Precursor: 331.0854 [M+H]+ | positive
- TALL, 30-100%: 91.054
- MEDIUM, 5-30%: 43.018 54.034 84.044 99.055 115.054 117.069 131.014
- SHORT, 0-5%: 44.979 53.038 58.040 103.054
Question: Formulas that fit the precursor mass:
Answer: C11H19FO8S (-1.0 ppm), C15H14N4O3S (-1.6 ppm), C15H20ClO4P (-2.0 ppm), C9H16ClF5N2O3 (+3.5 ppm), C15H17ClF2N2S (+3.7 ppm); 38 CHNOPSFCl formulas within 5 ppm
Question: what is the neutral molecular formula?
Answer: C15H14N4O3S
Question: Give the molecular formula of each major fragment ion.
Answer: 99.055 C4H7N2O+, 91.054 C7H7+, 43.018 C2H3O+
Question: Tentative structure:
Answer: Cc1cc(NC(=O)CSc2nnc(Cc3ccccc3)o2)no1
Question: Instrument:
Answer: Orbitrap ID-X
Question: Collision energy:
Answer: 60% (normalized)
